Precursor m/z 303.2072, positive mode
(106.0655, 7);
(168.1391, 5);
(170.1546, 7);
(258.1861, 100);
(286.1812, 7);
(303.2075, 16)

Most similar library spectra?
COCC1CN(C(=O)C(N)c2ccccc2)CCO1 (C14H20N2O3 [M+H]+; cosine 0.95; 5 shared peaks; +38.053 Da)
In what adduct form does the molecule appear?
[M+H]+
What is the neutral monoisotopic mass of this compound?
302.1994
What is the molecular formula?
C18H26N2O2
Calculate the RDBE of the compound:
7
Groups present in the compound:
amide, primary amine, benzene ring, piperidine
Assigned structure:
NC(C(=O)N1CCC(C2CCOCC2)CC1)c1ccccc1
What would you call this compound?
2-amino-1-[4-(oxan-4-yl)piperidin-1-yl]-2-phenylethan-1-one
Instrument:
Bruker timsTOF Pro 2
CE:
20 eV
Collision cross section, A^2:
176.4
